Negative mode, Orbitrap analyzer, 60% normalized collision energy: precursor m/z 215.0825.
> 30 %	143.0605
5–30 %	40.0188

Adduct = [M-H]-
Neutral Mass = 216.0899
Candidate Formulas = C12H12N2O2 (-0.5 ppm), C9H16ClF3 (+2.4 ppm), C7H13ClN6 (+3.5 ppm), C7H15F3N2S (-4.8 ppm)
Formula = C12H12N2O2
Rdbe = 8
Smiles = CC(C(=O)O)n1ccnc1-c1ccccc1
